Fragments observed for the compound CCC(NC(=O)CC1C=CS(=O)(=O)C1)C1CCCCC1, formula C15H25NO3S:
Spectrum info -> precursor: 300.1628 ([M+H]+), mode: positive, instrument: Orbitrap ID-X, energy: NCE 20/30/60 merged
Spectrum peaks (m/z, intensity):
+++ over 30%: 55.054 [C4H7+],69.070 [C5H9+],83.085 [C6H11+],159.011 [C6H7O3S+],176.038 [C6H10NO3S+],177.022,300.163 [C15H26NO3S+]. ++ 5 to 30%: 57.070 [C4H9+],67.054 [C5H7+],85.010 [C4H5S+],125.133 [C9H17+],158.027 [C6H8NO2S+].
